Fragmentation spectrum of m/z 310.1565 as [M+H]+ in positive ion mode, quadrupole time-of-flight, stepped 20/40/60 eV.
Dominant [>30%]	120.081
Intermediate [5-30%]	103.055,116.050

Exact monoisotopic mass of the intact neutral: 309.1477. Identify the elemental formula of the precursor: C18H20N3O2+. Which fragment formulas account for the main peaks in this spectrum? 120.081 C8H10N+, 116.050 C8H6N+, 103.055 C8H7+. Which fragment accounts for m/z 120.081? C8H10N+. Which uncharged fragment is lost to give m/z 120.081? C10H10N2O2. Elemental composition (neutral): C18H19N3O2. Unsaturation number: 11. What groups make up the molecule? methoxy; nitrile; urea; benzene ring. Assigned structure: COC(CNC(=O)NCc1ccc(C#N)cc1)c1ccccc1.
